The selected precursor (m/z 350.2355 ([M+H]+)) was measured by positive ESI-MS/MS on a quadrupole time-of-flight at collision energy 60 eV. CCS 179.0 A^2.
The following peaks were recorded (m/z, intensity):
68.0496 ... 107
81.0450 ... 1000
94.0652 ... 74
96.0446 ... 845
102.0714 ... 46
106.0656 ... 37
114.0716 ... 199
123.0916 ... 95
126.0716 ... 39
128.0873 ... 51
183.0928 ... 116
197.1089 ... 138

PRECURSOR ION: C18H29FN5O+
FORMULA: C18H28FN5O
SMILES: Cc1cc(CN2CC(F)CC2CN(C)Cc2nccn2C(C)C)on1
